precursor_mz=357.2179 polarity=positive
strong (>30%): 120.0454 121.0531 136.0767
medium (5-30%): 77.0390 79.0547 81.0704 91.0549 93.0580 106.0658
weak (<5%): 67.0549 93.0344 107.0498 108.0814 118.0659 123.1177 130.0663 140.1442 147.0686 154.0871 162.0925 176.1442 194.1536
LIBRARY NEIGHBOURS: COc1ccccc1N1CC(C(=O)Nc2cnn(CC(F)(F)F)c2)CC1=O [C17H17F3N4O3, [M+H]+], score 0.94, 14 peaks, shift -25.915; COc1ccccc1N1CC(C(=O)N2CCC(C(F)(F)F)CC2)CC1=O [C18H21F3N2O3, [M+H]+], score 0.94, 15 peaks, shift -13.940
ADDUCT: [M+H]+
FORMULA: C21H28N2O3
SMILES: COc1ccccc1N1CC(C(=O)N2CCCC3CCCCC32)CC1=O
INSTRUMENT: Bruker timsTOF Pro 2
COLLISION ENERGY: 60 eV
CCS: 188.1
